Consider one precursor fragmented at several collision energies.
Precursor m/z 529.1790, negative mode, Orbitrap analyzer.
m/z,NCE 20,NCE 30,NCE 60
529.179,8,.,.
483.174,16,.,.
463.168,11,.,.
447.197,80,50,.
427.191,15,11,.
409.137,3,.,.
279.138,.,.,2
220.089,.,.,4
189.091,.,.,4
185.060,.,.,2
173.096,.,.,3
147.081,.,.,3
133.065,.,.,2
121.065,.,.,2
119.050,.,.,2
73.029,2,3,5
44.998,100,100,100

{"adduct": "[M+HCOO]-", "formula": "C25H31ClF2O5", "smiles": "CCC(=O)OC1(C(=O)CCl)C(C)CC2C3CC(F)C4=CC(=O)C=CC4(C)C3(F)C(O)CC21C", "name": "Halobetasol propionate"}
